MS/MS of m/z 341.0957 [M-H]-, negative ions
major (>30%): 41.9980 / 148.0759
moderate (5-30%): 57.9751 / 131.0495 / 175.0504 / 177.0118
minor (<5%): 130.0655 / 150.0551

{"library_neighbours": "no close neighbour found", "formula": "C18H18N2O3S", "fragments": "148.0759 C9H10NO-; 57.9751 CNS-; 41.9980 CNO-", "smiles": "COC(=O)c1ccccc1NC(=S)NC(=O)CCc1ccccc1", "instrument": "Orbitrap ID-X", "collision_energy": "NCE 60%"}
